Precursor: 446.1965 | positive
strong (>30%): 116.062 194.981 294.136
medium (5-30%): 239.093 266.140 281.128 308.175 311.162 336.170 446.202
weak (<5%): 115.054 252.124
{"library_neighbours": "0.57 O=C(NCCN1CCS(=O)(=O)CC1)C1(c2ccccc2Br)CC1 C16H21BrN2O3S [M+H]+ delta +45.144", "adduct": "[M+H]+", "candidate_formulas": "C23H23F4N5 (+0.6 ppm), C20H27N7O3S (-0.9 ppm), C14H26F3N7O6 (-1.0 ppm), C18H36ClNO7S (-2.0 ppm), C14H32ClN7O5S (+4.1 ppm); 78 CHNOPSFCl formulas within 5 ppm", "formula": "C20H27N7O3S", "fragments": "311.162 C16H19N6O+, 294.136 C16H16N5O+, 266.140 C15H16N5+, 239.093 C13H11N4O+, 116.062 C9H8+", "smiles": "c1cc(Nc2ncc(C(N)=O)c(NC3CC3)n2)ccc1N1CCN(S(=O)(=O)CC)CC1", "name": "Cerdulatinib", "instrument": "Orbitrap ID-X", "collision_energy": "merged NCE 20/45/60"}
